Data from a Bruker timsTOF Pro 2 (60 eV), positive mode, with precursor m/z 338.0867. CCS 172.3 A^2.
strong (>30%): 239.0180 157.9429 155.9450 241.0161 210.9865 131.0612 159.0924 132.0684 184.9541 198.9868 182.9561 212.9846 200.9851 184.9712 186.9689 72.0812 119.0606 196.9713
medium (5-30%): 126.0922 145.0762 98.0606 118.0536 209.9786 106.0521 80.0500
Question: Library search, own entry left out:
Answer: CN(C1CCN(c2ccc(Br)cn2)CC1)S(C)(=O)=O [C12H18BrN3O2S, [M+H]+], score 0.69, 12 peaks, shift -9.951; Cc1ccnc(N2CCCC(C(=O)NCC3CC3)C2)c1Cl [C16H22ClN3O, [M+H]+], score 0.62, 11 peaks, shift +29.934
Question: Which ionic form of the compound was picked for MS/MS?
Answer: [M+H]+
Question: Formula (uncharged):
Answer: C15H20BrN3O
Question: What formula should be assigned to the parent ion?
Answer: C15H21BrN3O+
Question: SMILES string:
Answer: O=C(C1CCCN(c2cncc(Br)c2)C1)N1CCCC1
